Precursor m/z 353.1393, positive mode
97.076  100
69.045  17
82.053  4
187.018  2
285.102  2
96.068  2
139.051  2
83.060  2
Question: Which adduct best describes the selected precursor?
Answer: [M+H]+
Question: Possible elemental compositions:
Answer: C14H20N6O3S (+0.7 ppm), C13H23Cl2FN6 (-7.1 ppm), C11H21ClF4N4O2 (+8.8 ppm), C19H19F3O3 (+9.6 ppm); 83 CHNOPSFCl formulas within 10 ppm
Question: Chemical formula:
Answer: C14H20N6O3S
Question: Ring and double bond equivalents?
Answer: 8
Question: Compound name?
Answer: 4-{[3-(1H-imidazol-2-yl)-4-methylpiperazin-1-yl]sulfonyl}-1-methyl-1H-pyrrole-2-carboxamide
Question: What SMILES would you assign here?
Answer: CN1CCN(S(=O)(=O)c2cc(C(N)=O)n(C)c2)CC1c1ncc[nH]1
Question: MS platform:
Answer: Bruker timsTOF Pro 2
Question: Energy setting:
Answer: 40 eV
Question: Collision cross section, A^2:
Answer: 182.4
